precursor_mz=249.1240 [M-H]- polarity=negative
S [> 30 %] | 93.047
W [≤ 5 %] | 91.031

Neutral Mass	250.1317
Candidate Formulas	C8H19ClN6O (+1.6 ppm), C13H18N2O3 (-1.9 ppm), C7H19N6O2P (+2.3 ppm), C11H23O4P (-8.5 ppm); 10 CHNOPSFCl formulas within 10 ppm
Formula	C13H18N2O3
Smiles	O=C(O)C(CNc1ccccn1)C1CCOCC1
Instrument	Bruker timsTOF Pro 2
Collision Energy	40 eV
Ccs	162.2
